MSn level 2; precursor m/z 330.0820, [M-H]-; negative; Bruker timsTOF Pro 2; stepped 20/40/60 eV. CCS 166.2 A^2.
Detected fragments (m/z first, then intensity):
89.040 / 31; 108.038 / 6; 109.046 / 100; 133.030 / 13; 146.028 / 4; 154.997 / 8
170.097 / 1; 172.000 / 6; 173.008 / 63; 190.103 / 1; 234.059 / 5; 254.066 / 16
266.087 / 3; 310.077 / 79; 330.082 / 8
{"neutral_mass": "331.0890", "precursor_ion": "C14H17FNO5S-", "fragments": "310.077 C14H16NO5S-, 173.008 C7H6FO2S-, 109.046 C7H6F-", "neutral_losses": "FH (hydrogen fluoride) to 310.077", "formula": "C14H18FNO5S", "rdbe": "6", "groups": "carboxylic acid, methoxy, sulfonamide, benzene ring, pyrrolidine, aryl fluoride", "smiles": "COCC1(C(=O)O)CCCN1S(=O)(=O)c1cccc(C)c1F", "name": "1-(2-fluoro-3-methylbenzenesulfonyl)-2-(methoxymethyl)pyrrolidine-2-carboxylic acid"}
